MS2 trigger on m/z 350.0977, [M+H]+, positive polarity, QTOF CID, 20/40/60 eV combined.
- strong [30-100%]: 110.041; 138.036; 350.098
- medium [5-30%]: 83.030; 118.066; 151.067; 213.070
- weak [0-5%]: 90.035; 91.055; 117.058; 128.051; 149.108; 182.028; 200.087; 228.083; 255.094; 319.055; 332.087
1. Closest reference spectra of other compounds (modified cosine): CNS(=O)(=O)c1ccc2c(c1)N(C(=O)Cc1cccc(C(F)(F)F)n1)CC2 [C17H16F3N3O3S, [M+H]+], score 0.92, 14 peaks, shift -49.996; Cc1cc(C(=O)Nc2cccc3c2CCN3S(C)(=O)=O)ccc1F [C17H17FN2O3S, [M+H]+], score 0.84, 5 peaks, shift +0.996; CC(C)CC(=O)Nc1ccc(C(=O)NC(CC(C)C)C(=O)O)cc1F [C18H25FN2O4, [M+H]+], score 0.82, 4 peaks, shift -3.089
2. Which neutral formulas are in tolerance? C14H10F3N7O (+1.5 ppm), C16H16FN3O3S (+2.2 ppm), C21H13F2NO2 (-2.9 ppm); 99 CHNOPSFCl formulas within 10 ppm
3. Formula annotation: C16H16FN3O3S
4. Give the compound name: 1-[2-(3-fluoropyridin-2-yl)acetyl]-N-methyl-2,3-dihydro-1H-indole-6-sulfonamide
5. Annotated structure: CNS(=O)(=O)c1ccc2c(c1)N(C(=O)Cc1ncccc1F)CC2
